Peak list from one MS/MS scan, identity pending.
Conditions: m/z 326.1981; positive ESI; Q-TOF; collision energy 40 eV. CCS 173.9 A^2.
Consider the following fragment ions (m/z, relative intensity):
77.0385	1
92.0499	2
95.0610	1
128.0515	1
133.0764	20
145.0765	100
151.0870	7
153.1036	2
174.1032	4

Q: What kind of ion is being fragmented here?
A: [M+H]+
Q: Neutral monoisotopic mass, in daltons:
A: 325.1903
Q: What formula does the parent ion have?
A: C18H24N5O+
Q: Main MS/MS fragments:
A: 151.0870 C8H11N2O+, 145.0765 C9H9N2+, 133.0764 C8H9N2+
Q: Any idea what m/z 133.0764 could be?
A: C8H9N2+
Q: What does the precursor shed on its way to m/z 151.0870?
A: C10H13N3
Q: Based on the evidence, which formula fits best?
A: C18H23N5O
Q: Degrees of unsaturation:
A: 10
Q: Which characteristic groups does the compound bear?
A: secondary amine, benzene ring, imidazole, pyrazole
Q: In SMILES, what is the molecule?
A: Cn1nccc1C1OCCC1CNCc1nc2ccccc2n1C
